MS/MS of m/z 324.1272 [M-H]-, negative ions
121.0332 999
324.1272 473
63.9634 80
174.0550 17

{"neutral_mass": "325.1348", "formula": "C16H23NO4S", "precursor_ion": "C16H22NO4S-", "fragments": "121.0332 C4H9O2S-, 63.9634 O2S-", "smiles": "CC(C)CS(=O)(=O)CCC(=O)NC1CCOc2ccccc21", "name": "N-(3,4-dihydro-2H-1-benzopyran-4-yl)-3-(2-methylpropanesulfonyl)propanamide", "instrument": "Bruker timsTOF Pro 2", "collision_energy": "20 eV", "ccs": "174.6"}
